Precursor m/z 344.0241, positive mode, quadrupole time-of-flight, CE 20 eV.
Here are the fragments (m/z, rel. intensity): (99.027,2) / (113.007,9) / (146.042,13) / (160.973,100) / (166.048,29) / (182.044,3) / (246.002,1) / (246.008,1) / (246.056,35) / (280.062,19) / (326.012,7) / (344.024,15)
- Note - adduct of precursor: [M+H]+
- So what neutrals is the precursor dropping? H2O (water) to 326.012
- Suggest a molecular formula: C11H12F3NO4S2
- Elucidated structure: Cc1ccc(S(=O)(=O)N2CCC(C(=O)O)(C(F)(F)F)C2)s1
